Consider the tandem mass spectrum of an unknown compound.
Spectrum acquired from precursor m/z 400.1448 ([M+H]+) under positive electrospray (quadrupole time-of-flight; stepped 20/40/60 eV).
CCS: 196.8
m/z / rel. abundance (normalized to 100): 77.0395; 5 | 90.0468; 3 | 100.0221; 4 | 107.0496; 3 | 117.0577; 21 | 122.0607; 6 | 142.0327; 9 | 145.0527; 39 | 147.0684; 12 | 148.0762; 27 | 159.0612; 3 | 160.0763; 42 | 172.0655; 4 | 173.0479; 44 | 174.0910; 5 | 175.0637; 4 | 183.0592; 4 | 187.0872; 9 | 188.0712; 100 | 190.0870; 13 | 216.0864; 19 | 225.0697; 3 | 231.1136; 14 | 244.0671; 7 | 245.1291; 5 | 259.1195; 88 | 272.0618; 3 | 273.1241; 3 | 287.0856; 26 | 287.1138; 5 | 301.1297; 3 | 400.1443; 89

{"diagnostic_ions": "77.0395 = phenyl", "formula": "C19H21N5O3S", "smiles": "COc1ccc(-n2nnc(C(=O)N3CCOCC3c3nc(C)cs3)c2C)cc1"}
